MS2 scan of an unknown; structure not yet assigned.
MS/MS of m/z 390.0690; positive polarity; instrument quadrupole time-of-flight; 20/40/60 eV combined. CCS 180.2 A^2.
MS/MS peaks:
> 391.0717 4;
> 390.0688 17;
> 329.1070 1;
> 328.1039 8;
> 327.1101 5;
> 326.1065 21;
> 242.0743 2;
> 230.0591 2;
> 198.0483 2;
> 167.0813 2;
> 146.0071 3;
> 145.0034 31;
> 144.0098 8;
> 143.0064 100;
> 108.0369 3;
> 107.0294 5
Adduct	[M+H]+
Formula	C15H17ClFN3O4S
Smiles	Cc1noc(C2CCC(CNS(=O)(=O)Cc3cc(Cl)ccc3F)O2)n1
Name	1-(5-chloro-2-fluorophenyl)-N-{[(2R,5S)-5-(3-methyl-1,2,4-oxadiazol-5-yl)oxolan-2-yl]methyl}methanesulfonamide
